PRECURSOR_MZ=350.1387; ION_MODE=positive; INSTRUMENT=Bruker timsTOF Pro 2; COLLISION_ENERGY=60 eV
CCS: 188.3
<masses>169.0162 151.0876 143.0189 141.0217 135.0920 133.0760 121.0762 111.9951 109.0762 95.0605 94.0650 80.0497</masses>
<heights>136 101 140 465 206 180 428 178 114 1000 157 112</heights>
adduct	[M+H]+
neutral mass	349.1306
precursor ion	C16H21ClN5O2+
fragments	141.0217 C6H6ClN2+; 121.0762 C7H9N2+; 95.0605 C5H7N2+
formula	C16H20ClN5O2
rdbe	9
groups	amide; alcohol; tertiary amine; pyridine; pyrrolidine; pyrazole; aryl chloride
smiles	Cn1cc(C2CN(CC(=O)Nc3ccc(Cl)cn3)CC2CO)cn1
